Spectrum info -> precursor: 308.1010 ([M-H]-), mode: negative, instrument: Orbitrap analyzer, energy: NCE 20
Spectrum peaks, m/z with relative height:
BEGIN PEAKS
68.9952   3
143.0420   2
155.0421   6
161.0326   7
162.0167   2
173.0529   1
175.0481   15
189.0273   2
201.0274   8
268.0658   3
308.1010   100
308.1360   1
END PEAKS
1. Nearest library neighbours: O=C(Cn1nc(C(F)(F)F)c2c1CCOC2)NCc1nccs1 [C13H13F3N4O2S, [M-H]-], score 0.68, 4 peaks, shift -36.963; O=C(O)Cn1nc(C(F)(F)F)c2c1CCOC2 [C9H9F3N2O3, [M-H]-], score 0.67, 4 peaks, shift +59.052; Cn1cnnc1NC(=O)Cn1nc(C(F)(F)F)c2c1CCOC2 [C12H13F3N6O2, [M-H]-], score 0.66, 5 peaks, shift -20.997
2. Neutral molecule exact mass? 309.1089
3. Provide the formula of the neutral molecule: C15H14F3N3O
4. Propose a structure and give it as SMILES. O=C(CNc1ccc(C(F)(F)F)cn1)NCc1ccccc1
